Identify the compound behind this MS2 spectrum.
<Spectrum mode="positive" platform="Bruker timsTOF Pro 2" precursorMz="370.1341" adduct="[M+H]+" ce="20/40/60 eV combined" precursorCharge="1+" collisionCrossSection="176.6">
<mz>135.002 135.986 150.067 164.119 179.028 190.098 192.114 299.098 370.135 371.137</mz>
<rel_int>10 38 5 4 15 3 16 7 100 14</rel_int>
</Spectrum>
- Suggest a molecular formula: C18H19N5O2S
- Write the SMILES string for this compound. N#Cc1ccsc1C(=O)N1CCOC(c2ccnc(N3CCCC3)n2)C1
